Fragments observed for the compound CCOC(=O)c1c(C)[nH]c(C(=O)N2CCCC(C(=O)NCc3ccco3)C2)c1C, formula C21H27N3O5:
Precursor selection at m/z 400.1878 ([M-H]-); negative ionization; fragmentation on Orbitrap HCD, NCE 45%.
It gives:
high, 30-100%: 166.0865 [C9H12NO2-]; 209.0922 [C10H13N2O3-] | mid, 5-30%: 41.9980 [CNO-]; 137.0713 [C7H9N2O-]; 181.0611 [C8H9N2O3-] | low, 0-5%: 96.0449 [C5H6NO-]; 207.1130 [C11H15N2O2-]; 400.1873 [C21H26N3O5-]
